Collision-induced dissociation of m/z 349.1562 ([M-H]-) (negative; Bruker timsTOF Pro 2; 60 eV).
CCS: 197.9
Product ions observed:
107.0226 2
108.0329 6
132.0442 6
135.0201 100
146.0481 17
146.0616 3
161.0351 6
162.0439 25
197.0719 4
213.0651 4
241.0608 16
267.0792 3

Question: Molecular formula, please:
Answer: C21H22N2O3
Question: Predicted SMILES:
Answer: COc1cc(C)ccc1Oc1ccc(NC(=O)C2CC3C=CC2C3)cn1
Question: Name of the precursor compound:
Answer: N-[6-(2-methoxy-4-methylphenoxy)pyridin-3-yl]bicyclo[2.2.1]hept-5-ene-2-carboxamide
